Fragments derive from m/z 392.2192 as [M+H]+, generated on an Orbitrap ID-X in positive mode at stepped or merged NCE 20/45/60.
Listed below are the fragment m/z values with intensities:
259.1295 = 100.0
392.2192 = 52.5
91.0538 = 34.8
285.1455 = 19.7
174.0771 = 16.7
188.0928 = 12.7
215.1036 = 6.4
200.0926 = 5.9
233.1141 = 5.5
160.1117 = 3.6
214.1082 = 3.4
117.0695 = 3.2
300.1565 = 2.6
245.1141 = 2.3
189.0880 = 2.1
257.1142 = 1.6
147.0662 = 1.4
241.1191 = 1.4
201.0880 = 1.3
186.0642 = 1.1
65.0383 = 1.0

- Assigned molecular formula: C21H25N7O
- What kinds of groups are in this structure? tertiary amine; aniline nitrogen; benzene ring; piperazine; morpholine; pyrimidine
- Structure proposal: c1ccc(CN2CCN(c3nc(N4CCOCC4)c4nccnc4n3)CC2)cc1
- Molecule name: 2-(4-benzylpiperazin-1-yl)-4-(morpholin-4-yl)pteridine
